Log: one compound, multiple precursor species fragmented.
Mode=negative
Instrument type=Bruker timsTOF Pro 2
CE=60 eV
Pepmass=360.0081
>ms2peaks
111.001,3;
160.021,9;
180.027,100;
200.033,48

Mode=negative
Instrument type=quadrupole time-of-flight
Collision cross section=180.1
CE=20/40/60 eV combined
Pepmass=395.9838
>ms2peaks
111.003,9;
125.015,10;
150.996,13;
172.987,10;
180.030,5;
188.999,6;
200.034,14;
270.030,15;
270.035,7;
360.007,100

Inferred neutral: 361.0154 from 360.0081 as [M-H]-, 361.0144 from 395.9838 as [M+Cl]-
Q: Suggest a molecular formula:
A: C15H11ClF3NO2S
Q: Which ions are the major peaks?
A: from the [M+Cl]- precursor, 360.007 C15H10ClF3NO2S-
Q: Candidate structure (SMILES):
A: O=C(CS(=O)c1ccc(Cl)cc1)Nc1ccc(C(F)(F)F)cc1
